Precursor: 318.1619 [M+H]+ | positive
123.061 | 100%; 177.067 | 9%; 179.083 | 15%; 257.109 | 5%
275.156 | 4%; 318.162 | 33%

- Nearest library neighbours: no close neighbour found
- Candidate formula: C17H20FN3O2
- Peak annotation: 257.109 C15H14FN2O+, 179.083 C9H11N2O2+, 177.067 C9H9N2O2+, 123.061 C8H8F+
- Proposed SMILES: Cc1ccc(F)c(CNC(=O)c2n[nH]c3c2CC(C)OC3C)c1
- MS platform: Bruker timsTOF Pro 2
- Energy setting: 20 eV
- Collision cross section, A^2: 176.4
